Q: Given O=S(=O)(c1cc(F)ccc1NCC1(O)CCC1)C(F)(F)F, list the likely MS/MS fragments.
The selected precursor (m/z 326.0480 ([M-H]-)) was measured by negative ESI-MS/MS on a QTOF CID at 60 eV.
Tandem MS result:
(151.998, 100);
(82.962, 84);
(95.031, 60);
(167.993, 59);
(68.996, 40);
(142.015, 39);
(141.005, 26);
(132.025, 24);
(125.028, 16);
(150.036, 16);
(119.991, 13);
(152.031, 12);
(79.958, 9);
(156.999, 6);
(152.035, 5);
(149.029, 5)
CCS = 158.6
